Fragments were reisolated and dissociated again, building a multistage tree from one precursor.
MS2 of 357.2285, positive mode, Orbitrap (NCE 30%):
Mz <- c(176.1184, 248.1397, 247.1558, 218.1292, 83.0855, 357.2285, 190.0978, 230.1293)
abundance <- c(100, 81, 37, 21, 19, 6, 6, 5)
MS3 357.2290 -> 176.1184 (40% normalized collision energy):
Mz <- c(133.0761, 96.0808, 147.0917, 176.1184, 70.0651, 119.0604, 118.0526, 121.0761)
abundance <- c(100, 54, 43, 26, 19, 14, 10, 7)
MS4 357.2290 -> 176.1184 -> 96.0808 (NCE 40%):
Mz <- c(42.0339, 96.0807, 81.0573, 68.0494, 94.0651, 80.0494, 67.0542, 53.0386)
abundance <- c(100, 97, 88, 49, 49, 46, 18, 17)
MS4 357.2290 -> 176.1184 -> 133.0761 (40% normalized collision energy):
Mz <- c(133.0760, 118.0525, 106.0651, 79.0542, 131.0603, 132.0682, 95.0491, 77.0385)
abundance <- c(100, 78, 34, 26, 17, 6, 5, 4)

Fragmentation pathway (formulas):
C20H29N4O2+ -(C10H15NO2)-> C10H14N3+ -(C4H4N2)-> C6H10N+
C20H29N4O2+ -(C10H15NO2)-> C10H14N3+ -(C2H5N)-> C8H9N2+
Adduct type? [M+H]+. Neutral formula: C20H28N4O2. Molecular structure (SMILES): O=C(C1CN(C(=O)C2CCCCC2)C1)N1CCC(c2ccncn2)CC1.
